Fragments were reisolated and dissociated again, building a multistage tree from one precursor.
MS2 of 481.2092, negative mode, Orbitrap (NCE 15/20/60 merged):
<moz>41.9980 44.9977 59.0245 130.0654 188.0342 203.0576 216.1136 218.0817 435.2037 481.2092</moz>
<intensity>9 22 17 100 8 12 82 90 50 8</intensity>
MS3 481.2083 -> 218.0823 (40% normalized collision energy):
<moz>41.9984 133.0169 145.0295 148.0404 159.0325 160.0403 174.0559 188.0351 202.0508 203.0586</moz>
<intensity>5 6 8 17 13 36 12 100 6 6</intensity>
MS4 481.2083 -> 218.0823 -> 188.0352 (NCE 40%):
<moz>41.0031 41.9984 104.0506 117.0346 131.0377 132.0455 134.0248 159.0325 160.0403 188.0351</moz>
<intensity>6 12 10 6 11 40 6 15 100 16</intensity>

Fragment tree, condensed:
C25H29N4O6- -(C13H17N3O3)-> C12H12NO3- -(C2H6)-> C10H6NO3-
How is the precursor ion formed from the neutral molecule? [M+HCOO]-
Composition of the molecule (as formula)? C24H28N4O4
Give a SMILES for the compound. COc1ccc(N2CC(NC(=O)NCCn3c(C)cc4ccccc43)CC2=O)cc1OC
